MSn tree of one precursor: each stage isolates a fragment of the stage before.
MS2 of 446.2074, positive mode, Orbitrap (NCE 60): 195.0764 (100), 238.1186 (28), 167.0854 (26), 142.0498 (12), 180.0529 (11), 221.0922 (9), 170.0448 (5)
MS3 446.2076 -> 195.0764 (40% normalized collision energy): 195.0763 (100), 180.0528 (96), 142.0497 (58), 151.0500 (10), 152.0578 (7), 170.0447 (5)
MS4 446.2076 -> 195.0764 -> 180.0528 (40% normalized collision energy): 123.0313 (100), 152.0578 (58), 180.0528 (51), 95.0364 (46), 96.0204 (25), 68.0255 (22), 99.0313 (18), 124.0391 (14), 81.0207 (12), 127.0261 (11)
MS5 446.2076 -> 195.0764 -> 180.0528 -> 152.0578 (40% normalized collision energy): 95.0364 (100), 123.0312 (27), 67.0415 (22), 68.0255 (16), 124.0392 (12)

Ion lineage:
C26H28N3O4+ -(C17H17NO)-> C9H11N2O3+ -(CH3)-> C8H8N2O3+ -(CO)-> C7H8N2O2+
Adduct: [M+H]+
Formula: C26H27N3O4
Smiles: COc1cn2c(cc1=O)C(=O)N(CCNC(=O)CC(c1ccccc1)c1ccccc1)CC2
